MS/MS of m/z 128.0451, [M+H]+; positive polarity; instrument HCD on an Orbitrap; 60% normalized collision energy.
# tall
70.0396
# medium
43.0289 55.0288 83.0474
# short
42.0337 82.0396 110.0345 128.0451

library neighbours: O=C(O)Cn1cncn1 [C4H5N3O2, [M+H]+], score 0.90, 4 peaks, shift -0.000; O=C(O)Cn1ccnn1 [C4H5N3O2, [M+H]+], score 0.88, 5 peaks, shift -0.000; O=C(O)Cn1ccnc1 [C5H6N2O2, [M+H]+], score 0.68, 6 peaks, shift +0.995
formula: C4H5N3O2
fragments: 83.0474 C3H5N3+, 70.0396 C2H4N3+
groups: carboxylic acid
smiles: O=C(O)Cn1cnnc1
